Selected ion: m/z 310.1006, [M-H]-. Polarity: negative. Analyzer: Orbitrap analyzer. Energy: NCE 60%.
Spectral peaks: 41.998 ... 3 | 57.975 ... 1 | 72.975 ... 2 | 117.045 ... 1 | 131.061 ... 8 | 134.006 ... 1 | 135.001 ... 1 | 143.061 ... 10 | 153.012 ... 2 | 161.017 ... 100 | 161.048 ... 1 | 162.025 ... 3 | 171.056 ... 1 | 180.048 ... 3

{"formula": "C17H17N3OS", "smiles": "O=C(CSCc1nc2ccccc2[nH]1)NCc1ccccc1"}
